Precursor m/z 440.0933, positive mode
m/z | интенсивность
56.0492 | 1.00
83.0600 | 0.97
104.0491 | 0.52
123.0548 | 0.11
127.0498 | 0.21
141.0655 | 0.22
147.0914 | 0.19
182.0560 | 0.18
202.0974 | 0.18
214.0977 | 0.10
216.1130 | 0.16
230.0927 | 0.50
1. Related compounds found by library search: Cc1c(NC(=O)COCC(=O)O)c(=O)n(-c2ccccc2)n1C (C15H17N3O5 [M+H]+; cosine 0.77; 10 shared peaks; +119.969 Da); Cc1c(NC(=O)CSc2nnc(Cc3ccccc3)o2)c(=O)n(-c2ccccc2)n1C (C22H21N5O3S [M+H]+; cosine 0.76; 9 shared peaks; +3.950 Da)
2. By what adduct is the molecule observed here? [M+H]+
3. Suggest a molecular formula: C21H18ClN5O2S
4. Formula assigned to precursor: C21H19ClN5O2S+
5. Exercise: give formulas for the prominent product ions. 147.0914 C9H11N2+, 104.0491 C7H6N+, 83.0600 C4H7N2+
6. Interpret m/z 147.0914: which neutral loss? C12H8ClN3O2S
7. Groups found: lactam; thioether; benzene ring; pyrazole; aryl chloride
8. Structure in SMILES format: Cn1c(C)c(N=C2SCC(=O)N2N=Cc2ccccc2Cl)c(=O)n1-c1ccccc1
9. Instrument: Orbitrap ID-X
10. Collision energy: NCE 60
